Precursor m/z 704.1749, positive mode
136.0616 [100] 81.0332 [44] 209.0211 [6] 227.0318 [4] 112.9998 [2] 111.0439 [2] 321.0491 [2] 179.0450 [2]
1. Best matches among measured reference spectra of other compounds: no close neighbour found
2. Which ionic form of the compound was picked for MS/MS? [M+H]+
3. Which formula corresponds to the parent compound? C25H34N7O13PS
4. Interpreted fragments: 136.0616 C5H6N5+; 81.0332 C5H5O+
5. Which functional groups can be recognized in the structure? alcohol, methoxy, imidazole, pyrimidine
6. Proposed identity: Inarigivir soproxil
7. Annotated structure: COC1C(OP(=O)(OCC2OC(n3cnc4c(N)ncnc43)CC2O)SCOC(=O)OC(C)C)C(CO)OC1n1ccc(=O)[nH]c1=O
8. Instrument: Orbitrap ID-X
9. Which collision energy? NCE 30
